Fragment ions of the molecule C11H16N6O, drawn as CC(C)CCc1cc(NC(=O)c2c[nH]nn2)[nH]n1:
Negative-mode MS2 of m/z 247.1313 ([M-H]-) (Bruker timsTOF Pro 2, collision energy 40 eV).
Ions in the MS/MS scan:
178.0988,100 C9H12N3O-
121.0277,48
164.1192,29 C9H14N3-
107.0478,12
162.1037,10 C9H12N3-
134.0360,4 C6H4N3O-
177.1154,4
105.0323,3
Ion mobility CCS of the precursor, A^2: 174.8
